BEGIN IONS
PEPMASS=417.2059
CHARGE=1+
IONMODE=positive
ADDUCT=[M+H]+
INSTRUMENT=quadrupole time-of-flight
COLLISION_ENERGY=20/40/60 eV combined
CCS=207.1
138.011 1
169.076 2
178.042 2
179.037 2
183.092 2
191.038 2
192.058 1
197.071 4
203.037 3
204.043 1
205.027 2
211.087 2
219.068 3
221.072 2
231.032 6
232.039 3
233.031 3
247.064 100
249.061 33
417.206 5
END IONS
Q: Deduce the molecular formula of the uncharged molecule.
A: C22H29ClN4O2
Q: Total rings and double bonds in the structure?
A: 10
Q: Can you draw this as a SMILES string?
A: CC(C)C(=O)N1CCC(NC(=O)c2cnn(-c3cccc(Cl)c3)c2C(C)C)CC1
